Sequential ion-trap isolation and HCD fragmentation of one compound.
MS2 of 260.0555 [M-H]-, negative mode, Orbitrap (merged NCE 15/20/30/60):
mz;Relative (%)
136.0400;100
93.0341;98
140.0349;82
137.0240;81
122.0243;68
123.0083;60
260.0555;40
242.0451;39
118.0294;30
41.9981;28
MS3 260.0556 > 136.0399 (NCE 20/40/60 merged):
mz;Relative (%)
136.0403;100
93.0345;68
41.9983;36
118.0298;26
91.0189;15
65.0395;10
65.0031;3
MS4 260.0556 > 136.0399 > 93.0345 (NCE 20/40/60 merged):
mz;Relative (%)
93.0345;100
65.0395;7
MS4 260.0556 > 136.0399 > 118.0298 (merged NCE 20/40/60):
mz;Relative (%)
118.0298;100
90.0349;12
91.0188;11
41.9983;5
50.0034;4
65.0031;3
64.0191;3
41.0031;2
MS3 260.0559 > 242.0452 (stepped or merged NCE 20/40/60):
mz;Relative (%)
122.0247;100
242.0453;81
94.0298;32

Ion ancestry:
C13H10NO5- -(C6H4O3)-> C7H6NO2- -(CHNO)-> C6H5O-
C13H10NO5- -(C6H4O3)-> C7H6NO2- -(H2O)-> C7H4NO-
C13H10NO5- -(H2O)-> C13H8NO4-
Q: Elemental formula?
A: C13H11NO5
Q: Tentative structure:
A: O=C(NC1=CC(=O)C2OC2C1O)c1ccccc1O
Q: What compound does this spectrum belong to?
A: (+)-DHMEQ
